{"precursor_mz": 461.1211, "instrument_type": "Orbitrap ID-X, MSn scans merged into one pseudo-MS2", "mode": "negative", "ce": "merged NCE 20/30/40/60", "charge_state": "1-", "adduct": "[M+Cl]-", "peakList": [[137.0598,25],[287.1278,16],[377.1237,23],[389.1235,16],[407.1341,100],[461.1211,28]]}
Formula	C20H26O10
Precursor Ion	C20H26ClO10-
Rdbe	8
Class	Lipids and lipid-like molecules / Prenol lipids
Np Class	Terpenoids > Triterpenoids > Quassinoids
Smiles	CC1=CC(=O)C(O)C2(C)C1CC1OC(=O)C(O)C3(O)C4(CO)OCC13C2C(O)C4O
Name	yadanziolide A
Reported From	Brucea javanica, Brucea mollis
